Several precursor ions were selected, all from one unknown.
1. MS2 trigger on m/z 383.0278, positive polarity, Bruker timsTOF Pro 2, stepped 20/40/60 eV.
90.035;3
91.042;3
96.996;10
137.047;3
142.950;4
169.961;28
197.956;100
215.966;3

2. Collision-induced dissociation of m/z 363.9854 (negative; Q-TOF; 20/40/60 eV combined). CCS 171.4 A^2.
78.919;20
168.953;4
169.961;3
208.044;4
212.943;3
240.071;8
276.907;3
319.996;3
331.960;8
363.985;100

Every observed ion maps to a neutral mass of 364.9940 from 383.0278 as [M+NH4]+, 364.9927 from 363.9854 as [M-H]-.
Formula: C12H16BrNO5S
Fragments: from the [M-H]- precursor, 331.960 C11H11BrNO4S-; 240.071 C11H14NO3S-; 208.044 C10H10NO2S-; 168.953 C6H4BrN-; 78.919 Br-
Smiles: CCC(CS(=O)(=O)Nc1cc(Br)cc(C(=O)O)c1)OC
Name: 3-bromo-5-(2-methoxybutanesulfonamido)benzoic acid
